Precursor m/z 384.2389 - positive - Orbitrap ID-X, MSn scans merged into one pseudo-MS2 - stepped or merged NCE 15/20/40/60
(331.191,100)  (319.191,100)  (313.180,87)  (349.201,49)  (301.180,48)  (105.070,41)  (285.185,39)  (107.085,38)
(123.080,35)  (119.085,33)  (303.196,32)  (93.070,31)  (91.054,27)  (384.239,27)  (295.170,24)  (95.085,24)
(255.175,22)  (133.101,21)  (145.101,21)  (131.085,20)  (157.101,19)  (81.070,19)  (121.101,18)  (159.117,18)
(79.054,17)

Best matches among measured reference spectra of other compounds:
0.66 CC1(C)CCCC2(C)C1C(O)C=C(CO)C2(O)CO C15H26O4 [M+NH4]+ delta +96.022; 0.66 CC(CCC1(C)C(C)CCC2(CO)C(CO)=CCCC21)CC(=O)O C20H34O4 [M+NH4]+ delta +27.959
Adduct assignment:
[M+NH4]+
Which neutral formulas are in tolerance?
C11H24F2N10O2 (-0.3 ppm), C13H30N6O4S (+0.4 ppm), C20H30O6 (+2.3 ppm), C14H26N10S (-3.2 ppm), C15H32Cl2N6 (-4.0 ppm); 21 CHNOPSFCl formulas within 5 ppm
What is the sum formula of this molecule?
C20H30O6
Main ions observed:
331.191 C20H27O4+; 319.191 C19H27O4+; 313.180 C20H25O3+
Anyone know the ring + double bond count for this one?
6
Which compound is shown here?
challenge-230
What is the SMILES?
CC1CCC2(C)C(CC(O)C(O)C23CO3)C1(C)CCC1=CC(O)OC1=O
